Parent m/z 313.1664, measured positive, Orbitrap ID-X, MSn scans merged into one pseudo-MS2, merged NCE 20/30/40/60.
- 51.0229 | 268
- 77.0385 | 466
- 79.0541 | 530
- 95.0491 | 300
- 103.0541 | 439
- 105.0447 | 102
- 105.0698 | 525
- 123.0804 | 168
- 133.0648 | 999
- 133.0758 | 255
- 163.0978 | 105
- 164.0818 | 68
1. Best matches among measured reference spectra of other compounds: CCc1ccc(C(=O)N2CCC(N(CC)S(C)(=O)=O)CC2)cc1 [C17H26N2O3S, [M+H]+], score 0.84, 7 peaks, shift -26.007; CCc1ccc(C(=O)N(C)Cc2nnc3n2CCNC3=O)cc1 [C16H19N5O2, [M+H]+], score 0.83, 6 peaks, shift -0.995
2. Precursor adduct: [M+H]+
3. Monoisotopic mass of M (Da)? 312.1586
4. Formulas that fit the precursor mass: C14H29FO2S2 (-0.6 ppm), C9H22ClFN8O (+0.7 ppm), C17H20N4O2 (+1.6 ppm); 16 CHNOPSFCl formulas within 5 ppm
5. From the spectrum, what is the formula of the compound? C17H20N4O2
6. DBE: 10
7. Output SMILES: Cc1ccc(C(=O)NCCCNC(=O)c2cnccn2)cc1C
